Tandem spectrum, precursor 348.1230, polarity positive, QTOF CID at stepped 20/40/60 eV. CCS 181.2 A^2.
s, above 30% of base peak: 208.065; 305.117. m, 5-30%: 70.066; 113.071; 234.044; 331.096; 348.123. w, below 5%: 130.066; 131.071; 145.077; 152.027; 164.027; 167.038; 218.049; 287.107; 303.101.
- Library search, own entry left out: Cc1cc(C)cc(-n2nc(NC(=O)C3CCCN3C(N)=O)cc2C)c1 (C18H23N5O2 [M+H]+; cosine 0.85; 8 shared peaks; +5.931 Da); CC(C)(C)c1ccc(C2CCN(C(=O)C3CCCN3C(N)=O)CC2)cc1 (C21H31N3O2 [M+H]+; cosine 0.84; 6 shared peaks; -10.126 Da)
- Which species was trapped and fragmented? [M+H]+
- State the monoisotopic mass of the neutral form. 347.1149
- Molecular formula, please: C16H18ClN5O2
- Assign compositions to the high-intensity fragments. 331.096 C16H16ClN4O2+; 305.117 C15H18ClN4O+; 234.044 C11H9ClN3O+; 208.065 C10H11ClN3+; 113.071 C5H9N2O+; 70.066 C4H8N+
- Are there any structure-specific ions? 70.066 = pyrrolinium (proline/pyrrolidine immonium)
- Total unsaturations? 10
- Present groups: amide, urea, benzene ring, pyrrolidine, pyrazole, aryl chloride
- Name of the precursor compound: (2S)-N2-[1-(2-chlorophenyl)-5-methyl-1H-pyrazol-3-yl]pyrrolidine-1,2-dicarboxamide
- SMILES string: Cc1cc(NC(=O)C2CCCN2C(N)=O)nn1-c1ccccc1Cl
